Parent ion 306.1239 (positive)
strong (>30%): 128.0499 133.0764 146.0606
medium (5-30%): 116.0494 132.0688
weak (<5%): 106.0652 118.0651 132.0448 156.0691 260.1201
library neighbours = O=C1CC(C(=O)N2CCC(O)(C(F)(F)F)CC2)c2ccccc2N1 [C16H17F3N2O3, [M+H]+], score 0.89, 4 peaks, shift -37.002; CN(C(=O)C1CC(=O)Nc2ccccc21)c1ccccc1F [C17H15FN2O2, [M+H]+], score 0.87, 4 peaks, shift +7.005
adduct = [M+H]+
candidate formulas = C18H15N3O2 (+0.6 ppm), C13H18F3N3S (-2.4 ppm), C10H19N5O4S (+2.8 ppm), C9H21ClFN3O5 (+4.1 ppm), C12H20ClN3O4 (+7.8 ppm); 38 CHNOPSFCl formulas within 10 ppm
formula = C18H15N3O2
groups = amide, lactam, benzene ring, indole
smiles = O=C1CC(C(=O)Nc2ccc3[nH]ccc3c2)c2ccccc2N1
instrument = Bruker timsTOF Pro 2
collision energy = 40 eV
ccs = 173.1
